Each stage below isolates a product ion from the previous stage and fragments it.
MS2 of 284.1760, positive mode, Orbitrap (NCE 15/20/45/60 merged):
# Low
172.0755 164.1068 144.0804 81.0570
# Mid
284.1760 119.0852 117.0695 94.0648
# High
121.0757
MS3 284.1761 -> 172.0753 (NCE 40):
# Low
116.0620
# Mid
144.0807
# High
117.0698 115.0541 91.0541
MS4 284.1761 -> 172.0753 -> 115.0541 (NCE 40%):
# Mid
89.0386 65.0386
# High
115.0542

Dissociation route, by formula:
C17H22N3O+ -(C6H12N2)-> C11H10NO+ -(C2H3NO)-> C9H7+
Adduct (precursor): [M+H]+. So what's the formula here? C17H21N3O. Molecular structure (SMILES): CCc1cccc(CC(=O)NC2CCCc3cn[nH]c32)c1.
